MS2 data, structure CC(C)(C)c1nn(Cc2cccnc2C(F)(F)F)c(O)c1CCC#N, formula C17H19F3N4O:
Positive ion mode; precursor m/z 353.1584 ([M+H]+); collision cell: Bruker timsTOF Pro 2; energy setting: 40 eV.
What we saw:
160.0376 1.00 | 161.0452 0.77 | 153.1032 0.24 | 141.0392 0.22 | 140.0316 0.09 | 138.0794 0.08 | 133.0269 0.07 | 292.1261 0.06 | 148.0375 0.04 | 128.0315 0.04 | 110.0406 0.04 | 353.1589 0.03 | 257.0839 0.03 | 313.1459 0.02 | 206.1294 0.02
